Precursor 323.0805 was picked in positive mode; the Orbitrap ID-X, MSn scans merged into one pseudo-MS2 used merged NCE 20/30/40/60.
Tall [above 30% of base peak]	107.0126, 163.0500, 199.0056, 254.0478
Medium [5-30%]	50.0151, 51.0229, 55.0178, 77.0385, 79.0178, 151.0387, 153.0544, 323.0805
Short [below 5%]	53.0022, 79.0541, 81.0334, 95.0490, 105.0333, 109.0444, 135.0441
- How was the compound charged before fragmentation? [M+H]+
- Monoisotopic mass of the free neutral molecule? 322.0736
- Candidate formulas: C11H16F2N4OS2 (-0.4 ppm), C11H22ClF2O2PS (-0.8 ppm), C13H14N4O4S (-1.1 ppm), C8H14F4N4O3S (+2.9 ppm), C12H18O8S (+3.1 ppm); 43 CHNOPSFCl formulas within 5 ppm
- Which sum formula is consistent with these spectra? C13H14N4O4S
- Which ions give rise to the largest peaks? 254.0478 C11H12NO4S+, 199.0056 C8H7O4S+, 107.0126 C6H3O2+
- Putative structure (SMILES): O=S(=O)(c1ccc2c(c1)OCCO2)N1CC(n2ccnn2)C1
